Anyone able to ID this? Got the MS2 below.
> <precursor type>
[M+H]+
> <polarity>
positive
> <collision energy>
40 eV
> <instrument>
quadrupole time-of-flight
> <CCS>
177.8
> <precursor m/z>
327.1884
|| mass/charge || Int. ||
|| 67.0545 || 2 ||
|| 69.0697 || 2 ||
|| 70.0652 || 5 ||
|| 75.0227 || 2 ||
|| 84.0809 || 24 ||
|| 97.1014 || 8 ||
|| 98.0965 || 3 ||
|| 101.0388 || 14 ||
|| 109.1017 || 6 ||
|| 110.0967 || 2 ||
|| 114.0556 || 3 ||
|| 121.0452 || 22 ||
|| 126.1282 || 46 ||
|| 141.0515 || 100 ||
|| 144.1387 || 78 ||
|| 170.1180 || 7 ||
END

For [M+H]+ the neutral molecule weighs 327.1884 - 1.0073 = 326.1811.
Only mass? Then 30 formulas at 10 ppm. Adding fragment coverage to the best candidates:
C17H24F2N2O2 +1.7 ppm, 99%
C20H23FN2O +5.2 ppm, 65%
C13H20F2N8 +9.9 ppm, 72%
Discriminating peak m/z 170.1180: C17H24F2N2O2 explains as C9H16NO2+; C13H20F2N8 has no candidate.
The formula C17H24F2N2O2 best accounts for the observed fragments, at +1.7 ppm and RDBE 6.
Here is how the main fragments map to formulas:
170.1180 C9H16NO2+, loss of C8H9F2N
144.1387 C8H18NO+, loss of C9H7F2NO
141.0515 C8H7F2+, loss of C9H18N2O2
126.1282 C8H16N+, loss of C9H9F2NO2
121.0452 C8H6F+, loss of C9H19FN2O2
109.1017 C8H13+, loss of C9H12F2N2O2
101.0388 C8H5+, loss of C9H20F2N2O2
97.1014 C7H13+, loss of C10H12F2N2O2
84.0809 C5H10N+, loss of C12H15F2NO2; tetrahydropyridinium (piperidine type)
Output: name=N-[(1R)-1-(2,4-difluorophenyl)ethyl]-4-ethyl-4-(hydroxymethyl)piperidine-1-carboxamide; formula=C17H24F2N2O2; smiles=C(C)(NC(=O)N1CCC(CC)(CO)CC1)c1ccc(F)cc1F
